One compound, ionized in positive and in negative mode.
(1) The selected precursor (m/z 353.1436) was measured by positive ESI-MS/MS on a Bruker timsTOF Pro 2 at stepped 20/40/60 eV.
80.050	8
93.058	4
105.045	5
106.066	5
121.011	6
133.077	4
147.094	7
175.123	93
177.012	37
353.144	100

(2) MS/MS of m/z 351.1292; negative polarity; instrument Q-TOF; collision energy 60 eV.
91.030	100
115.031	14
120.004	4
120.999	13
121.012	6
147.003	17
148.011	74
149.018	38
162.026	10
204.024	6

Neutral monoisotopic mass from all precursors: 352.1363 from 353.1436 as [M+H]+; 352.1365 from 351.1292 as [M-H]-.
{"formula": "C19H20N4OS", "fragments": "from the [M-H]- precursor, 149.018 C7H5N2S-; 148.011 C7H4N2S-; 147.003 C7H3N2S-; 120.999 C6H3NS-; 115.031 C7H3N2-", "smiles": "O=C(c1ccc(-c2cc[nH]n2)s1)N1CCCCCC1c1ccncc1"}
